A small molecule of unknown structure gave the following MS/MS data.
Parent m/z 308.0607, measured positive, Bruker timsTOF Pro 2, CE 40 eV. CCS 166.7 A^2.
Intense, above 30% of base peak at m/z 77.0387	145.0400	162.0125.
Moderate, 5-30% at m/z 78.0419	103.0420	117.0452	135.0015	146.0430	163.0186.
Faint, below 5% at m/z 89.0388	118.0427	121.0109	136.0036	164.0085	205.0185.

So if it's [M+H]+, the molecule itself is 308.0607 - 1.0073 = 307.0534 Da.
Only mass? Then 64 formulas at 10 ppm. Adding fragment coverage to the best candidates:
C12H10FN5O2S -1.6 ppm, 94%
C9H8F3N5O4 +1.9 ppm, 93%
C15H9N5OS +2.1 ppm, 93%
On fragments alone C15H9N5OS and C12H10FN5O2S are a draw. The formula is C15H9N5OS (+2.1 ppm, RDBE 14).
Explained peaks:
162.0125 C7H4N3S+, loss of C8H6N2O
145.0400 C8H5N2O+, loss of C7H5N3S
117.0452 C7H5N2+, loss of C8H5N3OS
77.0387 C6H5+, loss of C9H5N5OS; phenyl
Result: 2-phenyl-5-{pyrido[2,3-b]pyrazin-6-ylsulfanyl}-1,3,4-oxadiazole | C15H9N5OS | c1ccc(-c2nnc(Sc3ccc4nccnc4n3)o2)cc1
